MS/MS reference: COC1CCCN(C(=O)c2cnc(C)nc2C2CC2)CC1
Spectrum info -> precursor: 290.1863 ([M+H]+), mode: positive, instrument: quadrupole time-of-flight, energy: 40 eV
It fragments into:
<ions>
<peak x="94.0650" relInt="40" label="C6H8N+"/>
<peak x="96.0808" relInt="36" label="C6H10N+"/>
<peak x="98.0964" relInt="33" label="C6H12N+"/>
<peak x="120.0444" relInt="24" label="C7H6NO+"/>
<peak x="122.0605" relInt="70" label="C7H8NO+"/>
<peak x="133.0760" relInt="27" label="C8H9N2+"/>
<peak x="161.0715" relInt="93" label="C9H9N2O+"/>
<peak x="163.0870" relInt="100" label="C9H11N2O+"/>
</ions>
